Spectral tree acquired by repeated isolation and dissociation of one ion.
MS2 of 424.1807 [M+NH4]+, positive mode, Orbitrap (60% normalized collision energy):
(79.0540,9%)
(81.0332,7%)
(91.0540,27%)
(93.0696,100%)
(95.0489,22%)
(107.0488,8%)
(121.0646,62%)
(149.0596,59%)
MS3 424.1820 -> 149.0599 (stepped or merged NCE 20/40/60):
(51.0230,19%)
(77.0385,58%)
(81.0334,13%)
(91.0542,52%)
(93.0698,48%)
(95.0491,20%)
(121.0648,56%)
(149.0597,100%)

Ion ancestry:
C17H30NO11+ -(C8H21NO9)-> C9H9O2+
Write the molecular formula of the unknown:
C17H26O11
Name:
8-O-Acetylharpagide
Candidate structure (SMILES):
CC(=O)OC1(C)CC(O)C2(O)C=COC(OC3OC(CO)C(O)C(O)C3O)C12
Known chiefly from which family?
Lamiaceae
